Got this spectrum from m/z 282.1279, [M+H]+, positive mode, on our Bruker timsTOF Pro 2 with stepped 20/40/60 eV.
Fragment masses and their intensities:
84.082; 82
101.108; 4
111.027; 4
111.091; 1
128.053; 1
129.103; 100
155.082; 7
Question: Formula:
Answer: C13H19N3O2S
Question: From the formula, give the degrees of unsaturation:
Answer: 6
Question: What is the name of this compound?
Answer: 1-(2-oxoazepan-3-yl)-3-[2-(thiophen-2-yl)ethyl]urea
Question: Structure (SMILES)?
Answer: O=C(NCCc1cccs1)NC1CCCCNC1=O
